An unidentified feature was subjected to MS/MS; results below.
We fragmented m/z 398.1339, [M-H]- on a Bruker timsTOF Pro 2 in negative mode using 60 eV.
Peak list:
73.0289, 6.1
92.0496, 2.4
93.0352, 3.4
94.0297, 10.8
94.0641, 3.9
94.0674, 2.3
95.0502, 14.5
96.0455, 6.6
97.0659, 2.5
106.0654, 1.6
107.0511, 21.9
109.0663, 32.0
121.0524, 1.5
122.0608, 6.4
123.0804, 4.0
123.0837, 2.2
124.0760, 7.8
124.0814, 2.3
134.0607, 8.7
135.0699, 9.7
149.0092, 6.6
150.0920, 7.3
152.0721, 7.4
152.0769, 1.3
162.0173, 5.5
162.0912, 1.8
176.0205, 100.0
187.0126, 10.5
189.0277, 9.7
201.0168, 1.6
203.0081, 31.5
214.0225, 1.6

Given [M-H]-, one obtains M = 398.1339 + 1.0073 = 399.1412 Da.
Accurate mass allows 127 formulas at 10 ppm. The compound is C18H20F3N3O4 (+1.5 ppm, 9 rings plus double bonds).
Observed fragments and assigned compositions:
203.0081 C7H2F3N2O2-, loss of C11H17NO2
189.0277 C7H4F3N2O-, loss of C11H15NO3
187.0126 C7H2F3N2O-, loss of C11H17NO3
176.0205 C6H3F3N2O-, loss of C12H16NO3
109.0663 C7H9O-, loss of C11H10F3N3O3
95.0502 C6H7O-, loss of C12H12F3N3O3
94.0297 C5H4NO-, loss of C13H15F3N2O3
Fragments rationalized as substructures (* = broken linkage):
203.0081 *Oc1cc(C(F)(F)F)ncc1NC(*)=O
189.0277 *Nc1cnc(C(F)(F)F)cc1OC
187.0126 *C(=O)Nc1cnc(C(F)(F)F)cc1*
176.0205 *Nc1cnc(C(F)(F)F)cc1O*
Solution: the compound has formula C18H20F3N3O4 and SMILES FC(F)(F)c1cc(OC)c(NC(=O)N2CCOCC2c2ccc(CC)o2)cn1.
